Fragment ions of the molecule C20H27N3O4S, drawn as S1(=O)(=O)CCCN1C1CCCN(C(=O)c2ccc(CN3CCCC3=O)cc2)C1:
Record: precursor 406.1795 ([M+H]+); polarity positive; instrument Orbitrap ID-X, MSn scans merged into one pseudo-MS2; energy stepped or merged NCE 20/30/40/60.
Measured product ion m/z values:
mz,intensity,formula
202.086,100,C12H12NO2+
89.039,38,C7H5+
91.054,15,C7H7+
174.091,14,C11H12NO+
105.034,8,C7H5O+
406.180,6,C20H28N3O4S+
98.060,6,C5H8NO+
70.065,5,C4H8N+
69.033,4,C4H5O+
65.039,4,C5H5+
95.049,3,C6H7O+
63.023,3,C5H3+
